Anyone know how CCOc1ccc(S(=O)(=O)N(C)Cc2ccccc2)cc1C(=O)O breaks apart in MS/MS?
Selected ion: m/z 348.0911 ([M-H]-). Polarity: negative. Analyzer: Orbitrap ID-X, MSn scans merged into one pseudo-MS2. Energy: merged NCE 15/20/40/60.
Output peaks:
63.9624 = 100 <O2S->; 64.9700 = 16 <HO2S->; 92.0268 = 76 <C6H4O->; 93.0346 = 41 <C6H5O->; 105.0347 = 8 <C7H5O->; 108.0217 = 81 <C6H4O2->; 121.0296 = 26 <C7H5O2->; 139.9934 = 9 <C6H4O2S->; 141.0015 = 65 <C6H5O2S->; 155.9886 = 40 <C6H4O3S->; 185.0276 = 56 <C8H9O3S->; 276.0698 = 99 <C14H14NO3S->
